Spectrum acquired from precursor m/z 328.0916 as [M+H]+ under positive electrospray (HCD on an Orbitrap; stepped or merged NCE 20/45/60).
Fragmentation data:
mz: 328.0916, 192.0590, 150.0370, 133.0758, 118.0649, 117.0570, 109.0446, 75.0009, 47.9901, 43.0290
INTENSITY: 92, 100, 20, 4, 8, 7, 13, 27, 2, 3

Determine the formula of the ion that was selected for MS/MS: C17H15FN3OS+. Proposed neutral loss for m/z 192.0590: C8H5FO. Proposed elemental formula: C17H14FN3OS. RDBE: 12. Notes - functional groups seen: amide, benzene ring, aryl fluoride. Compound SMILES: N(C(=O)Cc1ccc(F)cc1)c1nnc(-c2ccccc2C)s1.
